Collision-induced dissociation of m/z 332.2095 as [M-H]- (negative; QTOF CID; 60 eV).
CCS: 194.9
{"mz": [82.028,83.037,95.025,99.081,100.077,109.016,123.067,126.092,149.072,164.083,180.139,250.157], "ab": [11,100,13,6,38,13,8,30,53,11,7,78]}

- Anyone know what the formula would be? C17H27N5O2
- Structure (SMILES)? CC(C)(C)C(=O)NC1CCC(C(=O)Nc2nncn2C2CC2)CC1
